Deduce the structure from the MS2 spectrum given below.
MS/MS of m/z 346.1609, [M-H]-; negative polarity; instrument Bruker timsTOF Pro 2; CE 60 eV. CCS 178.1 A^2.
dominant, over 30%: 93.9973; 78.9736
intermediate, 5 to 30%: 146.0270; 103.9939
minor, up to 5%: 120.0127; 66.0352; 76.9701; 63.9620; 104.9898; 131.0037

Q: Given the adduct [M-H]-, what is the neutral mass? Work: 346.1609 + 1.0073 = 347.1682 Da.
A 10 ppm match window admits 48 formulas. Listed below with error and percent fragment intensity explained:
C16H30NO3PS -0.6 ppm, 99%
C15H26FN3O3S +0.8 ppm, 100%
C17H30ClNO2S -1.2 ppm, 100%
C18H25N3O2S +4.1 ppm, 100%
C15H29N3O2S2 -5.6 ppm, 100%
Both C15H26FN3O3S and C18H25N3O2S account for the product ions equally. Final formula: C15H26FN3O3S (+0.8 ppm, RDBE 4).
Explaining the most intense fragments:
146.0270 C5H8NO2S-, loss of C10H17FN2O
93.9973 CH4NO2S-, loss of C14H21FN2O
78.9736 HNO2S-, loss of C15H24FN2O
All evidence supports C15H26FN3O3S with the connectivity CS(=O)(=O)NC1CC(NC(=O)N2C3CCC2CC(CCF)C3)C1.
